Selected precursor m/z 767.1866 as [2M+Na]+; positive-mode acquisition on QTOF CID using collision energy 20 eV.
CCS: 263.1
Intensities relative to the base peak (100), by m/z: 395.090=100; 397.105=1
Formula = C18H17ClN4O3
